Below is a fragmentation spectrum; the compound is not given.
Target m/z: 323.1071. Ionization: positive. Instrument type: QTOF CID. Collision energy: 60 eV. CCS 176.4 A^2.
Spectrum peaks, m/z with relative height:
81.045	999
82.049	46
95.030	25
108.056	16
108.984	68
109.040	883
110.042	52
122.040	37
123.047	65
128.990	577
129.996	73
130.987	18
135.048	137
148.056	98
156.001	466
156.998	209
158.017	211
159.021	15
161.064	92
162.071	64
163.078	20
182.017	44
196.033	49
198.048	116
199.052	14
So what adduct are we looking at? [M+H]+. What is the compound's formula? C15H16ClFN4O. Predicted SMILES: O=C(Cc1ncc[nH]1)NC1CCN(c2ccc(F)c(Cl)c2)C1.
